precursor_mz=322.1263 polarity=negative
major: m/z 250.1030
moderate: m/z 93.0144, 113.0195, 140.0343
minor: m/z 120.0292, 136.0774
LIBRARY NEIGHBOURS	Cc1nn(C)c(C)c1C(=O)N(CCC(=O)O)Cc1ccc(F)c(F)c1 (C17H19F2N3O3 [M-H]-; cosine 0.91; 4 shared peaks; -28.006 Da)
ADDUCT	[M-H]-
CANDIDATE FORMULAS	C17H19F2NO3 (+0.9 ppm), C20H21NOS (-2.5 ppm), C20H18FNO2 (+4.4 ppm), C23H17NO (+7.9 ppm), C9H20F3N3O6 (+9.8 ppm); 38 CHNOPSFCl formulas within 10 ppm
FORMULA	C17H19F2NO3
FRAGMENTS	140.0343 C6H6NO3-; 113.0195 C6H3F2-; 93.0144 C6H2F-
RDBE	8
SMILES	O=C(O)CCN(Cc1ccc(F)c(F)c1)C(=O)C1CC1C1CC1
INSTRUMENT	Bruker timsTOF Pro 2
COLLISION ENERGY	40 eV
CCS	187.2
